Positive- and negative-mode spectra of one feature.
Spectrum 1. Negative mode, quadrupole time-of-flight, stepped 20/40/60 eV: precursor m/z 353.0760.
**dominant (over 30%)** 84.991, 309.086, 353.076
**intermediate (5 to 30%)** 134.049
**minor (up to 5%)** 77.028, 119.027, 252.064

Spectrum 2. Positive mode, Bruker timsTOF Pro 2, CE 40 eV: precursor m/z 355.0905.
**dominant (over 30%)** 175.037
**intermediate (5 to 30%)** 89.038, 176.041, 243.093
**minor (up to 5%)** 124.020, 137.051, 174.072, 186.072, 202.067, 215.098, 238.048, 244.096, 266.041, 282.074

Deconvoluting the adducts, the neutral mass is 354.0833 from 353.0760 as [M-H]-, 354.0832 from 355.0905 as [M+H]+.
1. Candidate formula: C16H13F3N2O4
2. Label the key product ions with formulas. from the [M-H]- precursor, 309.086 C15H12F3N2O2-, 134.049 C7H6N2O-, 84.991 CF3O-
3. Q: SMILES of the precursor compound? CN(Cc1ccc(OC(F)(F)F)cc1)C(=O)c1ccc(C(=O)O)nc1
4. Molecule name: 5-[methyl({[4-(trifluoromethoxy)phenyl]methyl})carbamoyl]pyridine-2-carboxylic acid
